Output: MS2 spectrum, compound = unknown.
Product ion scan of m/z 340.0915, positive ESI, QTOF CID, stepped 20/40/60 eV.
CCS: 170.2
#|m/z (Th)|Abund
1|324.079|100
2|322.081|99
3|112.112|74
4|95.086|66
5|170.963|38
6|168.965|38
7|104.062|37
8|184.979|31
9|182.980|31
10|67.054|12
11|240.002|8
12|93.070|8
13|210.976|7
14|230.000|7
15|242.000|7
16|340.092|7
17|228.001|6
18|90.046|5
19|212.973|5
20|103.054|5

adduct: [M+H]+
formula: C16H22BrNO2
smiles: O=C(CCc1ccc(Br)cc1)NCC1CCCC(O)C1
